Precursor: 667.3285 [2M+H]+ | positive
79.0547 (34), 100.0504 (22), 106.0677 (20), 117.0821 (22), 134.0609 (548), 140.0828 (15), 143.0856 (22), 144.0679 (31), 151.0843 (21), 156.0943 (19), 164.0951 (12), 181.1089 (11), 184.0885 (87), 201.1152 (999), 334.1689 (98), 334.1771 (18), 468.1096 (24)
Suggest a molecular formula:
C16H20FN5O2
Main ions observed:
184.0885 C8H11FN3O+
Q: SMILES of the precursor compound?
Cc1ccc(CC(=O)NCC2CC(F)CN2c2nnc(C)o2)cn1
Instrument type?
Bruker timsTOF Pro 2
Energy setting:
60 eV
Collision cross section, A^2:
230.2
